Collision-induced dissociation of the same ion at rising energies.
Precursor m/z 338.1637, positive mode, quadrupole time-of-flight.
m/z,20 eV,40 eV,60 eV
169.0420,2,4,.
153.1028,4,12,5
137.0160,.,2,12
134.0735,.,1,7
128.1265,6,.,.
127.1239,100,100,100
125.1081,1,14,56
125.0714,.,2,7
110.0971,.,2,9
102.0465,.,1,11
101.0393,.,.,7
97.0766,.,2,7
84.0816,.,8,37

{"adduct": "[M+H]+", "fragments": "153.1028 C8H13N2O+, 137.0160 C8H6Cl+, 127.1239 C7H15N2+, 125.1081 C7H13N2+, 102.0465 C8H6+, 84.0816 C5H10N+", "formula": "C17H24ClN3O2", "name": "N-[1-(4-chlorophenyl)-2-methoxyethyl]-octahydropyrrolo[1,2-a]pyrazine-2-carboxamide", "smiles": "N1(C(=O)NC(COC)c2ccc(Cl)cc2)CCN2CCCC2C1"}
